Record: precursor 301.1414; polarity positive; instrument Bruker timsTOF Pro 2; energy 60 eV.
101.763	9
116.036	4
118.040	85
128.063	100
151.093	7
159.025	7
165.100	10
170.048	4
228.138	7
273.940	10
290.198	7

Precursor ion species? [M+H]+. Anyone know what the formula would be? C14H16N6O2. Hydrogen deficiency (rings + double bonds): 10. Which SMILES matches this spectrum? COc1ccnc(N2CCN(C(=O)c3cnccn3)CC2)n1.
